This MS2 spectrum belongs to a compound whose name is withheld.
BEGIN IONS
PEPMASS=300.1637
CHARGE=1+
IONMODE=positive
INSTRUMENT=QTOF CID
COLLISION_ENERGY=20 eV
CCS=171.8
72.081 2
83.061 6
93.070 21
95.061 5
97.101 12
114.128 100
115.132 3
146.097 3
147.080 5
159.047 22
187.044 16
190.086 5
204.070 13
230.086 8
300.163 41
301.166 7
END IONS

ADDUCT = [M+H-H2O]+
FORMULA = C15H27NO4S
SMILES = CC(C)C(NC(=O)C1CC12CCS(=O)(=O)CC2)C(C)(C)O
